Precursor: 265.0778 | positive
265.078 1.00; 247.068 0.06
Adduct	[M+H]+
Formula	C13H10F2N2O2
Neutral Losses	H2O (water) to 247.068
Smiles	C1Cc2c(C(=O)O)nn(-c3ccc(F)c(F)c3)c2C1
Instrument	Orbitrap ID-X
Collision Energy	NCE 20
